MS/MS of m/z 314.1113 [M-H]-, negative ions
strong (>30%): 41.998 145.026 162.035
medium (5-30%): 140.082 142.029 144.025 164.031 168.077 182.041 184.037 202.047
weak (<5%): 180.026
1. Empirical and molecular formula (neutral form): C14H16F3N3O2
2. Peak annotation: 184.037 C9H5F3N-; 168.077 C7H10N3O2-; 164.031 C9H4F2N-; 145.026 C7H4F3-; 142.029 C9H4NO-; 140.082 C6H10N3O-; 41.998 CNO-
3. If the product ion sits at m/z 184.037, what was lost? C5H10N2O2
4. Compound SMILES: O=C(CNC(=O)c1cccc(C(F)(F)F)c1)NC1CCNC1
5. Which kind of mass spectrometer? Orbitrap ID-X
6. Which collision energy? NCE 60%
